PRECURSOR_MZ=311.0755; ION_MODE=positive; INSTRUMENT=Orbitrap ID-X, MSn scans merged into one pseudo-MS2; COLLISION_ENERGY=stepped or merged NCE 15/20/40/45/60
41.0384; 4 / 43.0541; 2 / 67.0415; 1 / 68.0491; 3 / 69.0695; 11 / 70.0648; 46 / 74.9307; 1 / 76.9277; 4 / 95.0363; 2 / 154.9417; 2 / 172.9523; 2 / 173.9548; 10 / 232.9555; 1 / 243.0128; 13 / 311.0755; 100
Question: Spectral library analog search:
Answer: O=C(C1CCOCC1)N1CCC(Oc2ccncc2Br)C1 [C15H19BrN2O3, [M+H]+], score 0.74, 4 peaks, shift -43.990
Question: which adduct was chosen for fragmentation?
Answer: [M+H]+
Question: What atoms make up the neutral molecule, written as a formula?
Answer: C14H19BrN2O
Question: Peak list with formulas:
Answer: 243.0128 C9H12BrN2O+, 70.0648 C4H8N+, 69.0695 C5H9+
Question: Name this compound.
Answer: 3-bromo-4-[(1-cyclopentylpyrrolidin-3-yl)oxy]pyridine
Question: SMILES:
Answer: Brc1cnccc1OC1CCN(C2CCCC2)C1
